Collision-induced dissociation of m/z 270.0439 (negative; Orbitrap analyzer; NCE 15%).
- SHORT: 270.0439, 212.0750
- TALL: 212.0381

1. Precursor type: [M-H]-
2. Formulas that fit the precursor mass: C13H10N3O2P (+0.4 ppm), C11H13NO5S (-1.0 ppm), C12H6FN5O2 (+2.3 ppm), C10H11FN3O3P (-3.8 ppm), C11H11ClFN3O2 (-4.4 ppm); 14 CHNOPSFCl formulas within 5 ppm
3. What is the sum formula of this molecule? C11H13NO5S
4. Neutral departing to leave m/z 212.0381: C2H2O2
5. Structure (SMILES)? C=CCNS(=O)(=O)c1ccc(OCC(=O)O)cc1
